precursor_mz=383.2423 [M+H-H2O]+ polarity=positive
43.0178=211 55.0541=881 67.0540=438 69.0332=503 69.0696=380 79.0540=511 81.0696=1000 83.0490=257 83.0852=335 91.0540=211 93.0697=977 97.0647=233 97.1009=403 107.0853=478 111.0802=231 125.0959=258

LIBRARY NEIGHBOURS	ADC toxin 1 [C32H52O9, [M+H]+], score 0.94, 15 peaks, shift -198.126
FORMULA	C21H36O7
FRAGMENTS	93.0697 C7H9+; 81.0696 C6H9+; 55.0541 C4H7+
CLASS	Dicarboxylic acids and derivatives
GROUPS	carboxylic acid, ester, alcohol
SMILES	CCC(O)CC1CCC(C(C)C(=O)OC(C)CC2CCC(C(C)C(=O)O)O2)O1
NAME	Bonactin
MAIN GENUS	Streptomyces
INSTRUMENT	Orbitrap ID-X
COLLISION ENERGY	NCE 60%
